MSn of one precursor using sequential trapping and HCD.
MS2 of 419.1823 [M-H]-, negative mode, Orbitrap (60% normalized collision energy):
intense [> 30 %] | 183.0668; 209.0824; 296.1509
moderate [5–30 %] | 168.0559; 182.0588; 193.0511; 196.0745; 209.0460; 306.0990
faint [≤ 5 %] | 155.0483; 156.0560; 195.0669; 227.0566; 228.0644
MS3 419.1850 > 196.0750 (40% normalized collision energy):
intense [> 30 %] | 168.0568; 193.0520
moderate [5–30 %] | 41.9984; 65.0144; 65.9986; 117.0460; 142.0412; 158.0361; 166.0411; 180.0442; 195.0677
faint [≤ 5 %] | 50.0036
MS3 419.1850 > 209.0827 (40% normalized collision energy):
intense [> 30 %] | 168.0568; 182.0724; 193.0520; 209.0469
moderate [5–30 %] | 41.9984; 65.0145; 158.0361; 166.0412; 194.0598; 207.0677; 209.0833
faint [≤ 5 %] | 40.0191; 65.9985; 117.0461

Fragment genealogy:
C22H23N6O3- -(C11H15N2O3)-> C11H8N4-
C22H23N6O3- -(C10H14N2O3)-> C12H9N4-
{"formula": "C22H24N6O3", "smiles": "Nc1c(C(=O)NCc2ccco2)c2nc3ccccc3nc2n1CCN1CCOCC1"}
